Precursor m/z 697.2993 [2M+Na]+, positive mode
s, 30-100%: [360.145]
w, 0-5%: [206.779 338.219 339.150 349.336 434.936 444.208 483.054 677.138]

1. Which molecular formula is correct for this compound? C17H24ClN3O2
2. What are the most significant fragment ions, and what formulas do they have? 360.145 C17H24ClN3NaO2+
3. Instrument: Bruker timsTOF Pro 2
4. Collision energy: 20 eV
5. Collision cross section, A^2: 257.4
